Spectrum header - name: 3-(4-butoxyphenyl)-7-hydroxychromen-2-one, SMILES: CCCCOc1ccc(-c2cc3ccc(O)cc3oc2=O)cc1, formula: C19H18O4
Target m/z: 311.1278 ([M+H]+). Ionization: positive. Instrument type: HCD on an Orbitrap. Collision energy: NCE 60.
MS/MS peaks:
m/z RA Annotation
55.018 51 C3H3O+
57.070 55 C4H9+
128.062 38
129.069 27 C10H9+
133.028 45 C8H5O2+
143.085 32
149.023 27
152.062 25
153.070 140
157.064 28
165.070 96
171.080 83
181.065 246
197.060 28
199.075 1000
227.069 43 C14H11O3+
237.055 34 C15H9O3+
255.065 49 C15H11O4+
